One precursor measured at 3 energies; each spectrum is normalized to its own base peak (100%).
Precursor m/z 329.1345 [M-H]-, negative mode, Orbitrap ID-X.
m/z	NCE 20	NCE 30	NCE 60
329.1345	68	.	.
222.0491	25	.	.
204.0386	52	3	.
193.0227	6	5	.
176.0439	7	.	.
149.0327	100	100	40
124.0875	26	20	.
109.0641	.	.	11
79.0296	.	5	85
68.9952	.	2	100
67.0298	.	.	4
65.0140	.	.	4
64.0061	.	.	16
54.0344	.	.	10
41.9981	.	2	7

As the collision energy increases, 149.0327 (C5H4F3N2-) gives way to 68.9952 (CF3-) as the dominant ion.
Top-ranked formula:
C13H17F3N6O
Candidate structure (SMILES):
CCc1nn(C)cc1NC(=O)NCc1cc(C(F)(F)F)nn1C
